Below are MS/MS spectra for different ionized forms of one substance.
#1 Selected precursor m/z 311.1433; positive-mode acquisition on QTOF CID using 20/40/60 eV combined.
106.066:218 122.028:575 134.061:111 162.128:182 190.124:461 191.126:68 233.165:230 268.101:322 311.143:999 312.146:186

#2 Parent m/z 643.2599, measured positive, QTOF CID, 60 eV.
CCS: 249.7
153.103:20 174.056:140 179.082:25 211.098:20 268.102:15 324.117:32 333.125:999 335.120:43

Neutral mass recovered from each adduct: 310.1360 from 311.1433 as [M+H]+, 310.1353 from 643.2599 as [2M+Na]+.
1. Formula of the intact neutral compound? C15H22N2O3S
2. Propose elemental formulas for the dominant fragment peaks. from the [2M+Na]+ precursor, 333.125 C15H22N2NaO3S+
3. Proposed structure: CN(CC(=O)N1CCCCCc2ccccc21)S(C)(=O)=O
